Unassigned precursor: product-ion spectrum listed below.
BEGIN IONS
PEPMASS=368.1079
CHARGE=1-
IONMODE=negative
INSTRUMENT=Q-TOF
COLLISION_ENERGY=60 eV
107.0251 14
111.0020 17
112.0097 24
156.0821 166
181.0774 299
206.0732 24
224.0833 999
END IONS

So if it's [M-H]-, the molecule itself is 368.1079 + 1.0073 = 369.1152 Da.
formula_candidates=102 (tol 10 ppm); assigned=C19H19N3O3S; error=+1.3 ppm; rdbe=12
Assigned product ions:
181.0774 C12H9N2-, loss of C7H9NO3S
156.0821 C11H10N-, loss of C8H8N2O3S
Parts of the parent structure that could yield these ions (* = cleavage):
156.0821 *c1cc2cc(C)ccc2nc1C
Our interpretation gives ethyl 2-(2,6-dimethylquinoline-3-amido)-4-methyl-1,3-thiazole-5-carboxylate (C19H19N3O3S): CCOC(=O)c1sc(NC(=O)c2cc3cc(C)ccc3nc2C)nc1C
